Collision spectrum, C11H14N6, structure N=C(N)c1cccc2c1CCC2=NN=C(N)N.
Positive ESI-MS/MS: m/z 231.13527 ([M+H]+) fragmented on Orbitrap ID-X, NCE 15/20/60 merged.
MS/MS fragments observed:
mass/charge	int	ion
43.02902	2	CH3N2+
60.05553	3	CH6N3+
71.06016	2
128.04939	17	C9H6N+
130.06511	3	C9H8N+
131.07291	2	C9H9N+
132.06812	3	C8H8N2+
145.07602	4	C9H9N2+
146.06000	5
155.06034	76	C10H7N2+
156.06833	2	C10H8N2+
157.06317	9	C9H7N3+
157.07617	30	C10H9N2+
172.08709	91	C10H10N3+
173.09499	6	C10H11N3+
214.10904	14	C11H12N5+
231.13570	100	C11H15N6+
